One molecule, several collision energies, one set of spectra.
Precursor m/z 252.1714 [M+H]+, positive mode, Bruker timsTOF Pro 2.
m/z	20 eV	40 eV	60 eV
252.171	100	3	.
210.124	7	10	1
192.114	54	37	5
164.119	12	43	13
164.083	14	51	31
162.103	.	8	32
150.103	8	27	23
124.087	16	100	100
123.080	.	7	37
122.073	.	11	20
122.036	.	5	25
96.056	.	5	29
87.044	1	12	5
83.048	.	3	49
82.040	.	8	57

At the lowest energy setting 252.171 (C13H22N3O2+) is the base peak; at the highest, 124.087 (C6H10N3+) is.
FRAGMENTS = 192.114 C10H14N3O+; 164.119 C9H14N3+; 164.083 C8H10N3O+; 162.103 C9H12N3+; 150.103 C8H12N3+; 124.087 C6H10N3+; 122.073 C6H8N3+; 122.036 C5H4N3O+
FORMULA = C13H21N3O2
SMILES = CC(C)OC1(c2nnc3n2CCCC3)CCOC1
